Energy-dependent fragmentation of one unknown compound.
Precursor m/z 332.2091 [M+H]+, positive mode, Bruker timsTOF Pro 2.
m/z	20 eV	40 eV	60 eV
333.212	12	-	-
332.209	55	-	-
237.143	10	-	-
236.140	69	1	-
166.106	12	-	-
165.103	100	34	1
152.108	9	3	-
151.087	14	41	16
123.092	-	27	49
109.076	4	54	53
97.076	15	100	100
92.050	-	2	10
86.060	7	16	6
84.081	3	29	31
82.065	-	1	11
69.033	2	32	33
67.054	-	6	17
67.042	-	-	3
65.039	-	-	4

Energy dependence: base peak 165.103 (C9H13N2O+) at low CE -> 97.076 (C5H9N2+) at high CE.
Q: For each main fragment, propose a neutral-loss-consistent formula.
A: 236.140 C12H18N3O2+, 165.103 C9H13N2O+, 151.087 C8H11N2O+, 123.092 C7H11N2+, 109.076 C6H9N2+, 97.076 C5H9N2+, 86.060 C4H8NO+, 84.081 C5H10N+
Q: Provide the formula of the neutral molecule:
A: C17H25N5O2
Q: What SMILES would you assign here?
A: Cc1cc(C)n(C(C)CC(=O)NC2(c3noc(C)n3)CCCC2)n1
